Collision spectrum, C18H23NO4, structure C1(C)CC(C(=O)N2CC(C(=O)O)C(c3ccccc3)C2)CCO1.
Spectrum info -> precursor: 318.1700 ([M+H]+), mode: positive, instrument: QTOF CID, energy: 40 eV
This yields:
(79.055 20) <C6H7+>,(81.070 70) <C6H9+>,(129.070 100) <C10H9+>,(145.065 60) <C10H9O+>,(157.066 24) <C11H9O+>,(174.092 68) <C11H12NO+>,(192.102 36) <C11H14NO2+>,(300.160 44) <C18H22NO3+>.
